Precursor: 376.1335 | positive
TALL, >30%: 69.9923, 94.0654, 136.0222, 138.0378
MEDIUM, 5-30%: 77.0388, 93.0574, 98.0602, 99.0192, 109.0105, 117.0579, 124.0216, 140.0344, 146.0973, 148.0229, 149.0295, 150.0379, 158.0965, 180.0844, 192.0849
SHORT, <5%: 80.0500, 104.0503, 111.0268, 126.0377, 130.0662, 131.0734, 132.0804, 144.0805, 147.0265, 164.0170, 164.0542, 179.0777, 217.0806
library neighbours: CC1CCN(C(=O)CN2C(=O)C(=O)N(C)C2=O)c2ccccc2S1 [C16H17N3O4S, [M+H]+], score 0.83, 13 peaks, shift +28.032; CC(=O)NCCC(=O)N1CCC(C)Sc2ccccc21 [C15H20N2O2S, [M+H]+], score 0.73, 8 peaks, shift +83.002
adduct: [M+H]+
candidate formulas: C19H17N7S (-1.0 ppm), C18H21N3O4S (+2.5 ppm), C15H25ClF3NO2S (+4.2 ppm), C13H28Cl2N3O3P (+4.5 ppm); 99 CHNOPSFCl formulas within 10 ppm
formula: C18H21N3O4S
fragments: 146.0973 C10H12N+, 138.0378 C7H8NS+, 136.0222 C7H6NS+, 94.0654 C6H8N+, 69.9923 C2NO2+
groups: amide; imide; urea; thioether; benzene ring
smiles: CC1CCN(C(=O)CN2C(=O)C(=O)N(C(C)C)C2=O)c2ccccc2S1
instrument: Bruker timsTOF Pro 2
collision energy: 60 eV
ccs: 182.9
